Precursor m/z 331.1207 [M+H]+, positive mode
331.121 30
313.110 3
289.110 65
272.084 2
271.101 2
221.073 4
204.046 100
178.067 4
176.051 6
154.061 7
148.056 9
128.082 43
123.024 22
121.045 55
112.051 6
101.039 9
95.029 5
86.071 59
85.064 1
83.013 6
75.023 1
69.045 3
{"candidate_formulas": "C9H15FN10OS (-0.2 ppm), C16H15FN4O3 (+1.8 ppm), C13H19ClF4N2O (+3.7 ppm), C11H24ClFN4S2 (+5.8 ppm); 66 CHNOPSFCl formulas within 10 ppm", "formula": "C16H15FN4O3", "fragments": "289.110 C14H14FN4O2+; 176.051 C10H7FNO+; 154.061 C6H8N3O2+; 148.056 C9H7FN+; 128.082 C5H10N3O+; 112.051 C4H6N3O+; 95.029 C6H4F+; 86.071 C3H8N3+", "rdbe": "11", "smiles": "CC(=O)NCCc1noc(Cc2coc(-c3ccc(F)cc3)n2)n1", "instrument": "Bruker timsTOF Pro 2", "collision_energy": "stepped 20/40/60 eV", "ccs": "169.2"}
